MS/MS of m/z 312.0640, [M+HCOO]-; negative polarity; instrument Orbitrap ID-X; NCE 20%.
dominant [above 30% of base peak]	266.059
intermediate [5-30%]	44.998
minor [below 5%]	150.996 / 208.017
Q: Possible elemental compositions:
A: C13H14ClNO3 (-1.6 ppm), C8H15Cl2N5O (+1.6 ppm), C9H12F3N3OS (+1.8 ppm), C7H15ClN5O2P (+2.3 ppm); 15 CHNOPSFCl formulas within 5 ppm
Q: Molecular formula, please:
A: C13H14ClNO3
Q: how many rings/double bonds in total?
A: 7
Q: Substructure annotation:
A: amide, alcohol, benzene ring, furan, aryl chloride
Q: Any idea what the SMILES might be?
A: CC(C)(O)CNC(=O)c1ccc(Cl)c2occc12
